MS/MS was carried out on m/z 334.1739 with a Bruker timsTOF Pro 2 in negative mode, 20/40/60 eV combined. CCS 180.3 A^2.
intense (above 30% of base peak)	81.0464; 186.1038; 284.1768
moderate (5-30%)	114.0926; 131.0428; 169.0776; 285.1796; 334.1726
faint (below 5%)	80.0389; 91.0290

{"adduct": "[M-H]-", "formula": "C18H23F2N3O", "rdbe": "8", "groups": "amide, benzene ring, imidazole", "smiles": "c1(CC(NC(=O)CCC(C)C)c2ccccc2)nccn1C(F)F", "name": "N-{2-[1-(difluoromethyl)-1H-imidazol-2-yl]-1-phenylethyl}-4-methylpentanamide"}
